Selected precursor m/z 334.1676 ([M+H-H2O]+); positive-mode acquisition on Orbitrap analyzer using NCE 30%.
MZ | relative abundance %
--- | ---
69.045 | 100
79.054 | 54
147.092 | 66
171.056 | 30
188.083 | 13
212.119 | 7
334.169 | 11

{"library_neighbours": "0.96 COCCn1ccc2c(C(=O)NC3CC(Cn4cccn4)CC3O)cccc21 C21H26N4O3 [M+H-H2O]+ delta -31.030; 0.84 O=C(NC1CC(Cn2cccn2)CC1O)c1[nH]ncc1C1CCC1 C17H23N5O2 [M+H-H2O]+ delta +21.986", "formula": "C19H21N5O2", "smiles": "O=C(NC1CC(Cn2cccn2)CC1O)c1cccc(-c2ccn[nH]2)c1"}
